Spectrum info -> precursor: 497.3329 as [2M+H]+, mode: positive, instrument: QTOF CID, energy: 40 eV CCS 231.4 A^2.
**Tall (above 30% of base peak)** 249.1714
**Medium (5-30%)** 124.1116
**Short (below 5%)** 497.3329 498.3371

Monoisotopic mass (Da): 248.1637. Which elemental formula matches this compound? C13H20N4O. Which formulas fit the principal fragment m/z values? 249.1714 C13H21N4O+, 124.1116 C8H14N+. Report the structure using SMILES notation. C1N2CCC(CC2)C1(C)NC(=O)c1ccn(C)n1. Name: 1-methyl-N-{3-methyl-1-azabicyclo[2.2.2]octan-3-yl}-1H-pyrazole-3-carboxamide.
